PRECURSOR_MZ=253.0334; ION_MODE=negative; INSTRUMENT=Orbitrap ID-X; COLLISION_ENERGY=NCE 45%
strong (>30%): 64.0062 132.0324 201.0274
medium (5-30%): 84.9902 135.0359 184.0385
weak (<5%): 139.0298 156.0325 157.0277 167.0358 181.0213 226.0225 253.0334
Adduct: [M-H]-
Candidate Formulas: C10H13F3S2 (-1.6 ppm), C15H10O2S (+2.1 ppm), C6H10F4O6 (-2.7 ppm), C10H5F3N4O (-3.4 ppm); 14 CHNOPSFCl formulas within 5 ppm
Formula: C10H5F3N4O
Groups: aniline nitrogen; nitrile; benzene ring; trifluoromethyl
Smiles: N#CC(C#N)=NNc1ccc(OC(F)(F)F)cc1
Name: FCCP
